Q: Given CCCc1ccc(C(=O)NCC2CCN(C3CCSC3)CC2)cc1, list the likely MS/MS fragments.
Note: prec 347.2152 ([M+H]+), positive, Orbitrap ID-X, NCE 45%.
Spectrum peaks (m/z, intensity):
strong (>30%): 87.0261 [C4H7S+] 147.0804 [C10H11O+]
medium (5-30%): 98.0963 [C6H12N+] 184.1155 [C10H18NS+] 347.2153 [C20H31N2OS+]
weak (<5%): 44.9793 [CHS+] 85.0105 [C4H5S+] 244.1699 [C16H22NO+] 261.1963 [C16H25N2O+]
